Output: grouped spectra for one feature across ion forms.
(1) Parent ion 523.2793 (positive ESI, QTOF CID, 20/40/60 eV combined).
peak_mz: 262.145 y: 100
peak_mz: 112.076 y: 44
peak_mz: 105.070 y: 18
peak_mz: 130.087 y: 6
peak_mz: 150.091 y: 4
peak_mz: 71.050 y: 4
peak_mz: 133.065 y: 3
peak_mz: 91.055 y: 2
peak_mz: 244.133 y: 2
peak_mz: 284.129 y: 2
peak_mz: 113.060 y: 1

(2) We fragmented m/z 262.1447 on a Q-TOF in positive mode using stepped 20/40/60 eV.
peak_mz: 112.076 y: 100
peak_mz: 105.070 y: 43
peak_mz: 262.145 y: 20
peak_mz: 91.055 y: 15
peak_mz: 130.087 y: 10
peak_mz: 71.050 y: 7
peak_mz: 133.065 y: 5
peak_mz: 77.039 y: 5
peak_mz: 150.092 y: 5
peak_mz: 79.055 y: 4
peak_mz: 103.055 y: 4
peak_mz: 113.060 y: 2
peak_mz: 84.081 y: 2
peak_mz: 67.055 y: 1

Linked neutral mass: 261.1360 from 523.2793 as [2M+H]+, 261.1374 from 262.1447 as [M+H]+
Question: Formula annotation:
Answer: C15H19NO3
Question: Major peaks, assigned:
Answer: from the [M+H]+ precursor, 130.087 C6H12NO2+; 112.076 C6H10NO+; 105.070 C8H9+; 91.055 C7H7+; 71.050 C4H7O+
Question: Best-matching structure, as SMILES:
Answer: O=C(O)CC1CC(NC(=O)CCc2ccccc2)C1
